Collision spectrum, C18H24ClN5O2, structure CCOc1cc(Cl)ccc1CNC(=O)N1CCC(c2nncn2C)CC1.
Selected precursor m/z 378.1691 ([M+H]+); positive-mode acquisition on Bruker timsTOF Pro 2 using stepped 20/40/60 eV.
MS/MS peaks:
mz|int|annotation
169.042|1.00|C9H10ClO+
378.170|0.41|C18H25ClN5O2+
193.109|0.34|C9H13N4O+
141.011|0.31|C7H6ClO+
125.016|0.30|C7H6Cl+
105.070|0.12|C8H9+
150.103|0.11|C8H12N3+
141.047|0.09|C8H10Cl+
134.073|0.08|
77.039|0.08|C6H5+
167.129|0.06|C8H15N4+
133.065|0.05|C9H9O+
